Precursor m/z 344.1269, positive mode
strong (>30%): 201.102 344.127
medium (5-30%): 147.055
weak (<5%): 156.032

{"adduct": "[M+H]+", "neutral_mass": "343.1200", "formula": "C17H18ClN5O", "fragments": "201.102 C12H13N2O+; 147.055 C8H7N2O+", "groups": "benzene ring, piperidine, pyrimidine, aryl chloride", "smiles": "CN(c1ncc(Cl)cn1)C1CCN(c2nc3ccccc3o2)CC1", "instrument": "Orbitrap ID-X", "collision_energy": "NCE 20%"}
